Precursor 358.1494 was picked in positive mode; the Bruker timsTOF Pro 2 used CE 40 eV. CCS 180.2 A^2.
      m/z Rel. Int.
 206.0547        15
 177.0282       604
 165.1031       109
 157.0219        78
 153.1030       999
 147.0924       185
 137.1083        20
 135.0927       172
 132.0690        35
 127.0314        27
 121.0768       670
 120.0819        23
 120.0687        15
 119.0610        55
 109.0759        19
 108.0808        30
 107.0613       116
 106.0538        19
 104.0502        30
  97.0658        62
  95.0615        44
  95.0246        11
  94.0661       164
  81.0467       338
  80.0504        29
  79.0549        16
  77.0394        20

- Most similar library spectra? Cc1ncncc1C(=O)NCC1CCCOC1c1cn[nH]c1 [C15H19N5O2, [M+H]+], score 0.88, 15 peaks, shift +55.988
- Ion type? [M+H]+
- Neutral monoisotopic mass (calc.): 357.1413
- Formula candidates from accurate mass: C17H22ClF2N3O (+0.5 ppm), C15H18F3N5O2 (+2.4 ppm), C14H23ClF3N3O2 (-2.7 ppm), C17H24FNO4S (+3.1 ppm), C14H24N5O2PS (+9.2 ppm); 65 CHNOPSFCl formulas within 10 ppm
- What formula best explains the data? C15H18F3N5O2
- What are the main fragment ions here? 177.0282 C6H4F3N2O+; 97.0658 C6H9O+
- In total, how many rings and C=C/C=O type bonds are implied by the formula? 8
- Please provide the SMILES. C(=O)(NCC1CCCOC1c1cn[nH]c1)c1ccnn1CC(F)(F)F
